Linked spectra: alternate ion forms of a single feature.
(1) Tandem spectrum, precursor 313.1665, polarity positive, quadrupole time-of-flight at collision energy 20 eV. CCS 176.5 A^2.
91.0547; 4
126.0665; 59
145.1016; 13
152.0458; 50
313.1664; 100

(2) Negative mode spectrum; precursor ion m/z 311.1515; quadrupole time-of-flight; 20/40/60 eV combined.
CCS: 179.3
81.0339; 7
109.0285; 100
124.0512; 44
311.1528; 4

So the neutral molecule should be 312.1592 from 313.1665 as [M+H]+; 312.1588 from 311.1515 as [M-H]-.
FORMULA: C17H20N4O2
FRAGMENTS: from the [M-H]- precursor, 124.0512 C5H6N3O-, 81.0339 C5H5O-
SMILES: COc1ncncc1NC(=O)NC(Cc1ccccc1)C1CC1
NAME: 1-(1-cyclopropyl-2-phenylethyl)-3-(4-methoxypyrimidin-5-yl)urea
